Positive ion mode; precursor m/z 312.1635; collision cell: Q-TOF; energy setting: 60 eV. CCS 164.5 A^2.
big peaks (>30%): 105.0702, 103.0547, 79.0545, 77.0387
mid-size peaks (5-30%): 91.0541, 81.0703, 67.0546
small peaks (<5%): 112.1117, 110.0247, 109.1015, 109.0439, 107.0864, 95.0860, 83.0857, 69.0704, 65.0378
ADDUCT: [M+H-H2O]+
NEUTRAL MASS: 329.1661
PRECURSOR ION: C16H26NO3S+
FRAGMENTS: 112.1117 C7H14N+; 105.0702 C8H9+; 103.0547 C8H7+; 91.0541 C7H7+; 83.0857 C6H11+; 81.0703 C6H9+; 77.0387 C6H5+; 67.0546 C5H7+
DIAGNOSTIC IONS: 77.0387 = phenyl
FORMULA: C16H27NO4S
RDBE: 4
GROUPS: alcohol, sulfonamide, benzene ring
SMILES: Cc1ccc(C)c(S(=O)(=O)NC(CO)CC(O)C(C)(C)C)c1
